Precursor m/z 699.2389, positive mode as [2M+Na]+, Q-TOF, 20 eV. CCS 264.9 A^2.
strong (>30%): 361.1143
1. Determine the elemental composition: C17H17F3N2O2
2. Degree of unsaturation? 9
